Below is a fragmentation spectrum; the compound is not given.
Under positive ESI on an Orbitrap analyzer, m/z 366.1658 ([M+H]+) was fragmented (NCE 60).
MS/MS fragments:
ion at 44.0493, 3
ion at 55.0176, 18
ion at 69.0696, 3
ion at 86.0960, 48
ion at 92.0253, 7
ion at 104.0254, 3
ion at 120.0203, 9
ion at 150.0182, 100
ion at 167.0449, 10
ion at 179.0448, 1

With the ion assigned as [M+H]+, the free molecule has mass 366.1658 - 1.0073 = 365.1585.
The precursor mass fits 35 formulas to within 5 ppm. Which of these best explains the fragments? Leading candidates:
C15H25F2N3O3S +0.1 ppm, 100%
C17H23N3O6 -0.4 ppm, 100%
C16H29FNO3PS -1.2 ppm, 51%
C10H23N9O4S -2.3 ppm, 50%
C9H26F2N7O2PS +3.0 ppm, 100%
Tie-break: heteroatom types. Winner C17H23N3O6 (-0.4 ppm, RDBE 8); runner-up C15H25F2N3O3S needs more element kinds.
Sub-formulas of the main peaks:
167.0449 C7H7N2O3+, loss of C10H17NO3
150.0182 C7H4NO3+, loss of C10H20N2O3
86.0960 C5H12N+, loss of C12H12N2O6; leucine/isoleucine immonium
55.0176 C3H3O+, loss of C14H21N3O5
44.0493 C2H6N+, loss of C15H18N2O6
Likely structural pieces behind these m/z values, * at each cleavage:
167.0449 *NC(=O)c1ccc([N+](=O)[O-])cc1
150.0182 *C(=O)c1ccc([N+](=O)[O-])cc1
86.0960 *NC(*)CC(C)C
55.0176 *CCC(*)=O
Correct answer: COC(=O)C(CC(C)C)NC(=O)CCNC(=O)c1ccc([N+](=O)[O-])cc1 with formula C17H23N3O6
